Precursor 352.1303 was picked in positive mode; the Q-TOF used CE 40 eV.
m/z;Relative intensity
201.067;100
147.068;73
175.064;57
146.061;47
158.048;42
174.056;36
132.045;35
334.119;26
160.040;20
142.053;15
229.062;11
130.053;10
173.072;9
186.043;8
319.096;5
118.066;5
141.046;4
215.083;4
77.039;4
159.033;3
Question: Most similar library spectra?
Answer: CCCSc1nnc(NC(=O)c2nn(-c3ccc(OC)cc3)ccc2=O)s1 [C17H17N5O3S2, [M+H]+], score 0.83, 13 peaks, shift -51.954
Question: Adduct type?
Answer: [M+H]+
Question: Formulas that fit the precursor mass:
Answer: C14H20F3N3O2S (+0.5 ppm), C19H23ClFNS (+1.8 ppm), C19H17N3O4 (+3.2 ppm), C14H23FNO6P (-4.8 ppm), C9H23FN3O8P (+6.7 ppm); 77 CHNOPSFCl formulas within 10 ppm
Question: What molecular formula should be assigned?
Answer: C19H17N3O4
Question: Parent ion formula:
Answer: C19H18N3O4+
Question: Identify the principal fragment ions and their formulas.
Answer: 334.119 C19H16N3O3+; 229.062 C12H9N2O3+; 201.067 C11H9N2O2+; 186.043 C10H6N2O2+; 173.072 C10H9N2O+; 158.048 C9H6N2O+; 142.053 C9H6N2+; 132.045 C8H6NO+
Question: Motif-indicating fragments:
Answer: 77.039 = phenyl
Question: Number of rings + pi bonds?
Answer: 13
Question: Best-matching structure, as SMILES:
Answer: COc1ccc(-n2ccc(=O)c(C(=O)Nc3ccccc3OC)n2)cc1
Question: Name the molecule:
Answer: N-(2-methoxyphenyl)-1-(4-methoxyphenyl)-4-oxo-1,4-dihydropyridazine-3-carboxamide
